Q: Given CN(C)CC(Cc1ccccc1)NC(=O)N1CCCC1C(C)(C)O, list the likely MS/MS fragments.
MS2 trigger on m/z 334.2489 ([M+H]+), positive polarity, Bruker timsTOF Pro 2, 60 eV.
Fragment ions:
> mz:65.039 | rel:2
> mz:67.055 | rel:4
> mz:70.066 | rel:2
> mz:82.065 | rel:2
> mz:84.081 | rel:9
> mz:91.055 | rel:100
> mz:93.071 | rel:3
> mz:95.086 | rel:6
> mz:96.081 | rel:8
> mz:97.089 | rel:8
> mz:110.097 | rel:9
> mz:112.113 | rel:20
> mz:115.055 | rel:9
> mz:117.071 | rel:21
> mz:138.092 | rel:4
> mz:162.128 | rel:5
CCS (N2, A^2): 182.9
